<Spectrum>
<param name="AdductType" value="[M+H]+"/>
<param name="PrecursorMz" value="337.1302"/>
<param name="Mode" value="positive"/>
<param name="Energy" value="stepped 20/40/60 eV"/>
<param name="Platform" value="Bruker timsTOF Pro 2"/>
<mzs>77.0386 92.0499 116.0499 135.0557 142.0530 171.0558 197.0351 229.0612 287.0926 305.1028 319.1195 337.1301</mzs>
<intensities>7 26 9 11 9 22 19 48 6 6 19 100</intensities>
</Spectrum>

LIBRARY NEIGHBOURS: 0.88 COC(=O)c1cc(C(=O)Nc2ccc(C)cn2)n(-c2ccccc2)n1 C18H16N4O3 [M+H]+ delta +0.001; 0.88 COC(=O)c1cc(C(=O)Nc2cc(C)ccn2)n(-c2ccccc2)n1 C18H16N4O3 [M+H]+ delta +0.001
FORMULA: C18H16N4O3
PRECURSOR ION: C18H17N4O3+
RDBE: 13
SMILES: COC(=O)c1cc(C(=O)Nc2cccc(C)n2)n(-c2ccccc2)n1
NAME: methyl 5-[(6-methylpyridin-2-yl)carbamoyl]-1-phenyl-1H-pyrazole-3-carboxylate
